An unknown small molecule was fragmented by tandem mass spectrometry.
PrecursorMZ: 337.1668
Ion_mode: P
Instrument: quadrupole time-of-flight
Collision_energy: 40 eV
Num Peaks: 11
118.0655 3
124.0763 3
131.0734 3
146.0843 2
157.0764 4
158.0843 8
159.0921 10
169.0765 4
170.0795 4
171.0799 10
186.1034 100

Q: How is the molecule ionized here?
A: [M+H]+
Q: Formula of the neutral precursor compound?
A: C19H20N4O2
Q: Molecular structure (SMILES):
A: c1cccc(NC(=O)CNc2cc(-n3cccn3)ccc2C)c1OC
